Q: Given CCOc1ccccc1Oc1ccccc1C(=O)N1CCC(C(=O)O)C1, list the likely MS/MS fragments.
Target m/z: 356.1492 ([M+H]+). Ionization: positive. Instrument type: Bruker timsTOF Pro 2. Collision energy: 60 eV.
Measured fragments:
92.0262 <185> 127.0545 <148> 128.0625 <491> 129.0703 <561>
157.0650 <382> 184.0524 <395> 185.0600 <979> 213.0548 <1000>
